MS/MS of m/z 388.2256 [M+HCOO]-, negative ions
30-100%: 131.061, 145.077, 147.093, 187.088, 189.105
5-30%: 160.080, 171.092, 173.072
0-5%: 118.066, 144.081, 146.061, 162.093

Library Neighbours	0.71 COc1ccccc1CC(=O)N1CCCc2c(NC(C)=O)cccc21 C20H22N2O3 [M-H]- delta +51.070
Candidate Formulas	C17H30FN3O3 (+0.8 ppm), C20H29N3O2 (+4.1 ppm), C15H29F4N3O (+7.9 ppm); 20 CHNOPSFCl formulas within 10 ppm
Formula	C20H29N3O2
Precursor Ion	C21H30N3O4-
Smiles	CC(=O)Nc1cccc2c1CCN(C(=O)NC1CCCCCCC1)C2
Instrument	Bruker timsTOF Pro 2
Collision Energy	60 eV
Ccs	196.5
